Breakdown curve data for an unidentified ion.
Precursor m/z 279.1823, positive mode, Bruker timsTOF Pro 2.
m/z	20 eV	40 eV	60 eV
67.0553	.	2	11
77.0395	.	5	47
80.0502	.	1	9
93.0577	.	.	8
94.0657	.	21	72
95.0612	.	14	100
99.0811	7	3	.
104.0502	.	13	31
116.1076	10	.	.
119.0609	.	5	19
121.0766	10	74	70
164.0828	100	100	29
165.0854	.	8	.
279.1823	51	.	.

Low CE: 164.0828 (C8H10N3O+) most intense. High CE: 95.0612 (C5H7N2+) most intense.
What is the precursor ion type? [M+H]+. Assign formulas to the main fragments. 164.0828 C8H10N3O+, 121.0766 C7H9N2+, 119.0609 C7H7N2+, 104.0502 C7H6N+, 95.0612 C5H7N2+, 94.0657 C6H8N+, 67.0553 C5H7+. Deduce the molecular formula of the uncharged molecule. C14H22N4O2. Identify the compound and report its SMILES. CCOC1CC(NC(=O)NC2CCc3[nH]cnc3C2)C1.
